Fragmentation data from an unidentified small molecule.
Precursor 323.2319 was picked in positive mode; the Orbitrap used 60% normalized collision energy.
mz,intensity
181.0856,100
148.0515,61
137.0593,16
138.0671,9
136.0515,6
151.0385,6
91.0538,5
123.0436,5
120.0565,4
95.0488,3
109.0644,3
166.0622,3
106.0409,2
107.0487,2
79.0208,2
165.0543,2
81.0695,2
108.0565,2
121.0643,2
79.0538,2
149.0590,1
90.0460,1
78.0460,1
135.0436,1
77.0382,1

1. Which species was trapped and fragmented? [M+H]+
2. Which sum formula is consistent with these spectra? C18H30N2O3
3. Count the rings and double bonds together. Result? 5
4. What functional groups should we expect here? methoxy, tertiary amine, benzene ring, piperazine
5. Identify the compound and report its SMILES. CCC(C)N1CCN(Cc2cc(OC)c(OC)c(OC)c2)CC1
6. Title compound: 1-(butan-2-yl)-4-(3,4,5-trimethoxybenzyl)piperazine
